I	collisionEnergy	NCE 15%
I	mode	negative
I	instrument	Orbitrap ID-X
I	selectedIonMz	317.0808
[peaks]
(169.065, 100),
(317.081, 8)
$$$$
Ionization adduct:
[M-H]-
Identify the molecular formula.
C20H14O4
Functional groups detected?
carboxylic acid, ketone, phenol, benzene ring
Report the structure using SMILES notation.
c1cccc(-c2cc(C(=O)c3ccccc3C(=O)O)ccc2O)c1
Molecule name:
Fendizoic acid
